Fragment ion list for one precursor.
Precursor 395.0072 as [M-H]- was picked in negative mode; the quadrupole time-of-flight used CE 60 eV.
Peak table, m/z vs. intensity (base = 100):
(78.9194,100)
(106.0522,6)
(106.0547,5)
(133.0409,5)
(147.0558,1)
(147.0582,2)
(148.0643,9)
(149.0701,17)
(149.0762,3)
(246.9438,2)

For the [M-H]- case the neutral comes to 395.0072 + 1.0073 = 396.0145 Da.
The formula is C16H17BrN2O3S (+0.4 ppm, RDBE 9).
Assign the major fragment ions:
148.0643 C8H8N2O-, loss of C8H8BrO2S
133.0409 C7H5N2O-, loss of C9H11BrO2S
106.0547 C6H6N2-, loss of C10H10BrO3S
78.9194 Br-, loss of C16H16N2O3S; bromide
Here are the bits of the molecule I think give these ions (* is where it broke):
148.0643 *Nc1ccc(NC(C)=O)cc1
133.0409 *Nc1ccc(NC(*)=O)cc1
106.0547 *Nc1ccc(N*)cc1
With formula C16H17BrN2O3S, the structure that explains the spectrum is CC(=O)Nc1ccc(NS(=O)(=O)c2cc(Br)c(C)cc2C)cc1.
